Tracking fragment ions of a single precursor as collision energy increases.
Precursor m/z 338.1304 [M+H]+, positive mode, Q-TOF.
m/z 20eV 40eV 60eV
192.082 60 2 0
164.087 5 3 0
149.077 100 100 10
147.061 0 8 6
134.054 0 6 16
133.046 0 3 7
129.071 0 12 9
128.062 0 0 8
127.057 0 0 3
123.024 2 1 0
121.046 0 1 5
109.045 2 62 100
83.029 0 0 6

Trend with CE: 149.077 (C10H10F+) dominant early, 109.045 (C7H6F+) dominant late.
1. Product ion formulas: 192.082 C11H11FNO+; 149.077 C10H10F+; 134.054 C9H7F+; 109.045 C7H6F+
2. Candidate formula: C19H16FN3O2
3. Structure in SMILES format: N#Cc1cccc(NC(=O)C(=O)N2CCC(c3cccc(F)c3)C2)c1
4. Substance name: N-(3-cyanophenyl)-2-[3-(3-fluorophenyl)pyrrolidin-1-yl]-2-oxoacetamide
